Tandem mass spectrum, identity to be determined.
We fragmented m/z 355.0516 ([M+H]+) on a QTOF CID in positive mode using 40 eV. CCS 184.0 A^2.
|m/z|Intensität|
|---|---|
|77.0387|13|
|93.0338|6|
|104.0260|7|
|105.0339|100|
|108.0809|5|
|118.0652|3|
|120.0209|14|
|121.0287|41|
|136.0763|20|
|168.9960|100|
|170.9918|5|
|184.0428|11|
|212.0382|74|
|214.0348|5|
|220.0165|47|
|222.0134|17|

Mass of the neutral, [M+H]+ basis: 355.0516 - 1.0073 = 354.0443 Da
Only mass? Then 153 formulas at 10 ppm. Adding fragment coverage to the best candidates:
C12H9F2N6O3P +0.4 ppm, 100%
C15H15ClN2O4S +0.6 ppm, 100%
C14H15N2O5PS +1.1 ppm, 100%
C12H17F2N2O2PS2 +1.7 ppm, 100%
C8H10Cl2F2N10 +2.3 ppm, 100%
C15H15ClN2O4S or C8H10Cl2F2N10? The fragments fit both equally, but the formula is C15H15ClN2O4S (+0.6 ppm, RDBE 9).
Fragments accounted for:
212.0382 C9H10NO3S+, loss of C6H6ClNO
184.0428 C8H10NO2S+, loss of C7H6ClNO2
168.9960 C7H5O3S+, loss of C8H11ClN2O
121.0287 C7H5O2+, loss of C8H11ClN2O2S
105.0339 C7H5O+, loss of C8H11ClN2O3S; benzoyl
93.0338 C6H5O+, loss of C9H11ClN2O3S
77.0387 C6H5+, loss of C9H11ClN2O4S; phenyl
Fragment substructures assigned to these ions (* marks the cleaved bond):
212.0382 *C(=O)c1cccc(S(=O)(=O)NCC)c1
184.0428 *c1cccc(S(=O)(=O)NCC)c1
168.9960 *C(=O)c1cccc(S(*)(=O)=O)c1
105.0339 *C(=O)c1cccc(*)c1
Everything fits CCNS(=O)(=O)c1cccc(C(=O)Nc2cccc(Cl)c2O)c1, a C15H15ClN2O4S molecule.
